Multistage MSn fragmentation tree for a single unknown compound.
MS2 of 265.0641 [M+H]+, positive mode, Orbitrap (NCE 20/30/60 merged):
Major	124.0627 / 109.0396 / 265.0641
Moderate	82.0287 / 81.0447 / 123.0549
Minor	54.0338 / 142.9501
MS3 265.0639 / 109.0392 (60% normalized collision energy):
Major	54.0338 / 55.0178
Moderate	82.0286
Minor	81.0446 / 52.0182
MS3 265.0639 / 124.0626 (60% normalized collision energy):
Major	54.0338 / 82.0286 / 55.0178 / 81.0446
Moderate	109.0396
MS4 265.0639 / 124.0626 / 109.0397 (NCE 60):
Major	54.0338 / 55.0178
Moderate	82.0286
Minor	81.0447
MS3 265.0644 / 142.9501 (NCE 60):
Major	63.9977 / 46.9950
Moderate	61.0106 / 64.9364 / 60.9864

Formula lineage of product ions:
C12H13N2O3S+, minus C7H8O2S gives C5H5N2O+
C12H13N2O3S+, minus C6H5O2S gives C6H8N2O+, minus CH3 gives C5H5N2O+
FORMULA	C12H12N2O3S
NAME	N-(6-methoxy-3-pyridinyl)benzenesulfonamide
SMILES	COc1ccc(NS(=O)(=O)c2ccccc2)cn1
